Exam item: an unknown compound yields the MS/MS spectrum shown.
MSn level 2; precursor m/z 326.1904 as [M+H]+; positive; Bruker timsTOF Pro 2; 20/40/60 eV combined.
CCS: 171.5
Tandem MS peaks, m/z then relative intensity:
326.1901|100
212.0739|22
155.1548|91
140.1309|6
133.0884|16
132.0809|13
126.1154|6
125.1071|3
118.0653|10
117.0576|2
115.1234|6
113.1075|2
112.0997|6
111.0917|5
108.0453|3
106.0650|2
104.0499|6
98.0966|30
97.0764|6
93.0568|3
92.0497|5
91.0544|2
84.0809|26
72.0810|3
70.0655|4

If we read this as [M+H]+, the neutral should be 326.1904 - 1.0073 = 325.1831 Da.
At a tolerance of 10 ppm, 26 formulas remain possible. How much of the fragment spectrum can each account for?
C14H21F2N7 +1.5 ppm, 89%
C16H27N3O2S +2.2 ppm, 97%
C13H23N7O3 -9.6 ppm, 89%
C16H27N3O2S explains the most fragment signal, so it is taken as the formula (+2.2 ppm, 5 rings plus double bonds).
Peak-by-peak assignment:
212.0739 C10H14NO2S+, loss of C6H14N2
155.1548 C9H19N2+, loss of C7H9NO2S
133.0884 C9H11N+, loss of C7H17N2O2S
132.0809 C9H10N+, loss of C7H18N2O2S
126.1154 C7H14N2+, loss of C9H14NO2S
115.1234 C6H15N2+, loss of C10H13NO2S
98.0966 C6H12N+, loss of C10H16N2O2S
97.0764 C5H9N2+, loss of C11H19NO2S
84.0809 C5H10N+, loss of C11H18N2O2S
Structural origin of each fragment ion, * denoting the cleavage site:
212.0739 *C(C)CNc1ccccc1S(C)(=O)=O
155.1548 *CC(C)N1CCN(CC)CC1
133.0884 *c1ccccc1NCC(*)C
132.0809 *c1ccccc1NCC(*)C
Taken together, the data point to C1CN(CC)CCN1C(C)CNc1ccccc1S(C)(=O)=O (C16H27N3O2S).
